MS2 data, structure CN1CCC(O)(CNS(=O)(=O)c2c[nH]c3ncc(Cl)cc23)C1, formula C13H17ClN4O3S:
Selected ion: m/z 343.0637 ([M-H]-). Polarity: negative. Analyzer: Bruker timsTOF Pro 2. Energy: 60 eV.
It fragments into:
114.0222:3 115.0303:26[C7H3N2-] 148.9902:3[C7H2ClN2-] 149.9996:37 151.0071:100[C7H4ClN2-] 165.9948:3
Ion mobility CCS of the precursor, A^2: 175.3
